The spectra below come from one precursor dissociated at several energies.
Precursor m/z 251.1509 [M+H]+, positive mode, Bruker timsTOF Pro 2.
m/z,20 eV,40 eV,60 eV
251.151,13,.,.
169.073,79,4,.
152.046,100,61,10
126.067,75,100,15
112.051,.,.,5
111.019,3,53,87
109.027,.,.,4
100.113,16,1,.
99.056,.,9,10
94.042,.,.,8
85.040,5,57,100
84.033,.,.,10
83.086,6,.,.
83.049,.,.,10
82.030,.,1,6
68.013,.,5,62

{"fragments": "169.073 C6H9N4O2+, 152.046 C6H6N3O2+, 126.067 C5H8N3O+, 100.113 C6H14N+, 83.049 C5H7O+", "formula": "C12H18N4O2", "smiles": "CCC1(CNC(=O)Nc2cc(OC)ncn2)CC1"}
